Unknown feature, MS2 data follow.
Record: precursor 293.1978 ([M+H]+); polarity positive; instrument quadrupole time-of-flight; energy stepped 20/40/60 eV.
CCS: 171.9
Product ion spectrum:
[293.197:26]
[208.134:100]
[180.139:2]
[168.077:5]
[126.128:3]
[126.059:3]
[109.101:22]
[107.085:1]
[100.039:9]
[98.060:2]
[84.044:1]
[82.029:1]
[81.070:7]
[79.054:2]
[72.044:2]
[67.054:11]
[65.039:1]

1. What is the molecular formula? C15H24N4O2
2. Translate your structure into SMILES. CC1CC2(CCC2)CN1C(=O)CCc1nc(N(C)C)no1
